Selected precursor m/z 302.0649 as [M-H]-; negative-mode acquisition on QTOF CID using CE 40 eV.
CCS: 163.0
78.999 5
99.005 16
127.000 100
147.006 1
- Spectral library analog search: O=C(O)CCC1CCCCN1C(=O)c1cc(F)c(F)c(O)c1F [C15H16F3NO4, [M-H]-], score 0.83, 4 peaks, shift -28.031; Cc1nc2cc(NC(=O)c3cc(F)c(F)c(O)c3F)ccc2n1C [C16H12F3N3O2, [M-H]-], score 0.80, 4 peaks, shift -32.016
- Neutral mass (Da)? 303.0718
- State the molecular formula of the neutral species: C13H12F3NO4
- Which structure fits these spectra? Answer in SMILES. CC1CN(C(=O)c2cc(F)c(F)c(O)c2F)CC1C(=O)O
